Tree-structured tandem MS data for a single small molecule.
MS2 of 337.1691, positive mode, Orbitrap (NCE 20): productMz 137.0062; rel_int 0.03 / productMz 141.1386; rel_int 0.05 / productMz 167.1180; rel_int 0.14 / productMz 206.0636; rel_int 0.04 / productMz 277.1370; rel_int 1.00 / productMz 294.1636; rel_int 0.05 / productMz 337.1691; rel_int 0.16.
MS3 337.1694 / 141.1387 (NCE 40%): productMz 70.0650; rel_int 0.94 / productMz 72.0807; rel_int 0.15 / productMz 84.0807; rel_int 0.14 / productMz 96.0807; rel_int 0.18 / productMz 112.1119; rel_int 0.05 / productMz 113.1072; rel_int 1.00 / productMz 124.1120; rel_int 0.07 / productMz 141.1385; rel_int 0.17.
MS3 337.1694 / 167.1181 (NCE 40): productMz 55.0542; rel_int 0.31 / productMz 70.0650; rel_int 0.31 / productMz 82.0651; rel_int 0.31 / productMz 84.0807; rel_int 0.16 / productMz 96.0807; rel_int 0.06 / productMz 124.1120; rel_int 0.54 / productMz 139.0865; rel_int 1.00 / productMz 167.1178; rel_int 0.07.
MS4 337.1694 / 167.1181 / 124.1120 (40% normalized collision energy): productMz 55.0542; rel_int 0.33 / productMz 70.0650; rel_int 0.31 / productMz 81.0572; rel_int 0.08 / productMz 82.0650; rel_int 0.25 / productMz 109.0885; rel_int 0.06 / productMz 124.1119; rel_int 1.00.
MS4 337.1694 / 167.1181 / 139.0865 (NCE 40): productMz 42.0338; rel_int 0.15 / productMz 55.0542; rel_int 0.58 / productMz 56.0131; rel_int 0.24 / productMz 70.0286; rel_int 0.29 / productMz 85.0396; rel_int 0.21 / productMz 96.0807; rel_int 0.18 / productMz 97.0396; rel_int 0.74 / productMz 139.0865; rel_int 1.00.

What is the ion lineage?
C16H25N4O2S+, minus C8H8N2O2S gives C8H17N2+
C16H25N4O2S+, minus C7H10N2OS gives C9H15N2O+, minus CHNO gives C8H14N+
C16H25N4O2S+, minus C7H10N2OS gives C9H15N2O+, minus C2H4 gives C7H11N2O+
Adduct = [M+H]+
Formula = C16H24N4O2S
Smiles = NC(=O)NC(CC(=O)N1CCC(N2CCCC2)C1)c1cccs1
Name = (3-{[1,3'-bipyrrolidin]-1'-yl}-3-oxo-1-(thiophen-2-yl)propyl)urea
